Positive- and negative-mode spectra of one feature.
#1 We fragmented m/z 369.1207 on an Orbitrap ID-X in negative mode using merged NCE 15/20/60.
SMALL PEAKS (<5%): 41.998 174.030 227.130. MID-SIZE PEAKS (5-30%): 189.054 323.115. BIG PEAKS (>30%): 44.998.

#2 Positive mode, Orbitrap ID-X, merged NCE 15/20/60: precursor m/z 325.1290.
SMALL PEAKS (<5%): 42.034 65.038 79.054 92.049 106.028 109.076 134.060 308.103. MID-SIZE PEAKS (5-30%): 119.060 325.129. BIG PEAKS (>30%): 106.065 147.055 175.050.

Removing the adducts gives 324.1225 from 369.1207 as [M+HCOO]-, 324.1217 from 325.1290 as [M+H]+.
Best-fit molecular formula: C17H16N4O3
Annotated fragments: from the [M+H]+ precursor, 308.103 C17H14N3O3+; 175.050 C9H7N2O2+; 147.055 C8H7N2O+; 119.060 C7H7N2+; 106.065 C7H8N+
Proposed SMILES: Cn1cc(C(=O)NCc2ccc(C(N)=O)cc2)c(-c2ccoc2)n1
Which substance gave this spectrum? N-[(4-carbamoylphenyl)methyl]-3-(furan-3-yl)-1-methyl-1H-pyrazole-4-carboxamide
